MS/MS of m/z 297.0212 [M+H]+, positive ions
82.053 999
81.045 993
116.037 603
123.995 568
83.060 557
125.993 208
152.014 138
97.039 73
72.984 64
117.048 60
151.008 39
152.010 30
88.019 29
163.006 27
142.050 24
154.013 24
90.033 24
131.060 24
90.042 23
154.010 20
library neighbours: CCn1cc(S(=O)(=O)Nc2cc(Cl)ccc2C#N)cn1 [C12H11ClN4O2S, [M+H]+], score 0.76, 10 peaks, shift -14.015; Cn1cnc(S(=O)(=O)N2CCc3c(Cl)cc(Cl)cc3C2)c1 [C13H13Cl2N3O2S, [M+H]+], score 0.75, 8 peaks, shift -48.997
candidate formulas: C11H9ClN4O2S (+1.5 ppm), C6H12ClF3N4S2 (-1.6 ppm), C8H12F4O3S2 (-8.4 ppm), C7H15Cl2FN2O3S (-8.5 ppm), C9H8ClF3N4S (+9.8 ppm); 73 CHNOPSFCl formulas within 10 ppm
formula: C11H9ClN4O2S
fragments: 123.995 C6H3ClN+; 116.037 C7H4N2+; 83.060 C4H7N2+; 82.053 C4H6N2+; 81.045 C4H5N2+
smiles: Cn1cc(S(=O)(=O)Nc2cc(Cl)ccc2C#N)cn1
instrument: Bruker timsTOF Pro 2
collision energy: 60 eV
ccs: 164.2
